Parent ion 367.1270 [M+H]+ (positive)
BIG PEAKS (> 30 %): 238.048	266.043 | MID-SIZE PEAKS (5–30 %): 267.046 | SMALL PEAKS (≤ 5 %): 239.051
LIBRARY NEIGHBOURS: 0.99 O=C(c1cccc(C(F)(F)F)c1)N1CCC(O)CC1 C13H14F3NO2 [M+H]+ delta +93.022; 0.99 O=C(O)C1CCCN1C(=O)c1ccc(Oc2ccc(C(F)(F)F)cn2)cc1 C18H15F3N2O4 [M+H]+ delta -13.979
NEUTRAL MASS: 366.1191
CANDIDATE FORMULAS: C13H20F6N2OS (-0.9 ppm), C18H17F3N2O3 (+1.6 ppm), C14H26Cl2F2O4 (+5.7 ppm), C18H23O6P (-9.6 ppm); 117 CHNOPSFCl formulas within 10 ppm
FORMULA: C18H17F3N2O3
PRECURSOR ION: C18H18F3N2O3+
SMILES: O=C(NC1CCOCC1)c1ccc(Oc2ccc(C(F)(F)F)cn2)cc1
INSTRUMENT: Bruker timsTOF Pro 2
COLLISION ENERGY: 40 eV
CCS: 190.6
